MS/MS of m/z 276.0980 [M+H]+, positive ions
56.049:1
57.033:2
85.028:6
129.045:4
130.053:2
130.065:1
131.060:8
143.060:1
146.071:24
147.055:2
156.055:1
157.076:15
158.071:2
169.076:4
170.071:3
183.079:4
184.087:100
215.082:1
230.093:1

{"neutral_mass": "275.0906", "candidate_formulas": "C13H13N3O4 (+0.4 ppm), C13H19ClFNS (-1.3 ppm), C10H17ClF3NO2 (+2.7 ppm), C7H19Cl2N5O2 (-3.1 ppm), C10H14FN3O5 (-3.7 ppm); 12 CHNOPSFCl formulas within 5 ppm", "formula": "C13H13N3O4", "fragments": "184.087 C11H10N3+; 157.076 C10H9N2+; 146.071 C8H8N3+", "groups": "carboxylic acid; benzene ring; pyrimidine", "smiles": "O=C(O)CCC(Nc1ncnc2ccccc12)C(=O)O", "instrument": "Orbitrap ID-X", "collision_energy": "60% (normalized)"}
